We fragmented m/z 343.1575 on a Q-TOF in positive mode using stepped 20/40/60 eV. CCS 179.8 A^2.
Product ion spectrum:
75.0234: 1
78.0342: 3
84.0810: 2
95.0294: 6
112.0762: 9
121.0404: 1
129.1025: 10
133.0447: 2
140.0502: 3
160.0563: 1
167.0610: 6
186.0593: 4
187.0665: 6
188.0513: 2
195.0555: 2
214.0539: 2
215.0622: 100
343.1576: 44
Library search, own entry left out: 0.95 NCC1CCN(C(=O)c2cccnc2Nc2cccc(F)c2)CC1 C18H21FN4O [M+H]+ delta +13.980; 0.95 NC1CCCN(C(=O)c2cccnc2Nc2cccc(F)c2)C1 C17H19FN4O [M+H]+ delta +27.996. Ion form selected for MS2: [M+H]+. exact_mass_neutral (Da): 342.1492. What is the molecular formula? C18H19FN4O2. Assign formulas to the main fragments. 215.0622 C12H8FN2O+, 187.0665 C11H8FN2+, 186.0593 C11H7FN2+, 129.1025 C6H13N2O+, 112.0762 C6H10NO+, 95.0294 C6H4F+. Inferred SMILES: C1CN(C(=O)c2cccnc2Nc2cccc(F)c2)CCC1C(N)=O.
